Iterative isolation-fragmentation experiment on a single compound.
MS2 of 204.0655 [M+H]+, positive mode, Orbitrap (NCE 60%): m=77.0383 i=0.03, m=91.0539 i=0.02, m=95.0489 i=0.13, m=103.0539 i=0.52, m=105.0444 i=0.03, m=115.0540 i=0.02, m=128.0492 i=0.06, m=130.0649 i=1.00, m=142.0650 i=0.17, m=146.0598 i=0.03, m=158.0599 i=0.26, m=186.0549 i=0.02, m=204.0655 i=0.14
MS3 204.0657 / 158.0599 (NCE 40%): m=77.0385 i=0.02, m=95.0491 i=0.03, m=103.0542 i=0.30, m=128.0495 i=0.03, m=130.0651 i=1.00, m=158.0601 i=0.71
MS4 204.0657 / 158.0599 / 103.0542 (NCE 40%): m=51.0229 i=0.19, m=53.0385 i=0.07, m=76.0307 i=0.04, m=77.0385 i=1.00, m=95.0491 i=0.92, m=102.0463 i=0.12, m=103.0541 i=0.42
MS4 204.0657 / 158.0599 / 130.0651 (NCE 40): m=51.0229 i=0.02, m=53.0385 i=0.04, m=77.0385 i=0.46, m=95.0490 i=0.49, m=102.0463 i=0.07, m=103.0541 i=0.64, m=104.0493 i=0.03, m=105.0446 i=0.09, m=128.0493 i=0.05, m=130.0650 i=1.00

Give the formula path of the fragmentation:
C11H10NO3+, minus CH2O2 gives C10H8NO+, minus C2HNO gives C8H7+
C11H10NO3+, minus CH2O2 gives C10H8NO+, minus CO gives C9H8N+
formula: C11H9NO3
name: 4-hydroxy-8-methylquinoline-3-carboxylic acid
smiles: Cc1cccc2c(=O)c(C(=O)O)c[nH]c12
